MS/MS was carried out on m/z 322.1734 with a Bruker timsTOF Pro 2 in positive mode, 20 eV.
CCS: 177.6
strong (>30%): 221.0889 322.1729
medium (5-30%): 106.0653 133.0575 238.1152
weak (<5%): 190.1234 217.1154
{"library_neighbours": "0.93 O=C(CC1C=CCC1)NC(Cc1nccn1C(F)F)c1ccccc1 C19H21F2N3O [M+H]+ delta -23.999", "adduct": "[M+H]+", "formula": "C17H21F2N3O", "fragments": "221.0889 C12H11F2N2+, 133.0575 C5H7F2N2+, 106.0653 C7H8N+", "name": "N-{2-[1-(difluoromethyl)-1H-imidazol-2-yl]-1-phenylethyl}pentanamide", "smiles": "CCCCC(=O)NC(Cc1nccn1C(F)F)c1ccccc1"}
